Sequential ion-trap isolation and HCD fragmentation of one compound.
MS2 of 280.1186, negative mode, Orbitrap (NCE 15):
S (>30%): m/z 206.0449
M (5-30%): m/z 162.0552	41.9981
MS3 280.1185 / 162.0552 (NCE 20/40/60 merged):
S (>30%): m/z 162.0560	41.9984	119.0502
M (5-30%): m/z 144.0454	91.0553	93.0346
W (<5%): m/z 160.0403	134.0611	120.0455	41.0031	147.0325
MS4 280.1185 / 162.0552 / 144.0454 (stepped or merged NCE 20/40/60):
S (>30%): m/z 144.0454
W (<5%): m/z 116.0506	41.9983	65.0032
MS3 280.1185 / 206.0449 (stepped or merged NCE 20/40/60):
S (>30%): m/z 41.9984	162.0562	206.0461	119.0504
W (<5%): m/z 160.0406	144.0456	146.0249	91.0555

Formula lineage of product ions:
C14H18NO5-, minus C5H10O3 gives C9H8NO2-, minus H2O gives C9H6NO-
C14H18NO5-, minus C4H10O gives C10H8NO4-
- Which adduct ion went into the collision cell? [M-H]-
- What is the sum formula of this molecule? C14H19NO5
- What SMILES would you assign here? CC(C)(C)OC(=O)NC(CC(=O)O)c1cccc(O)c1
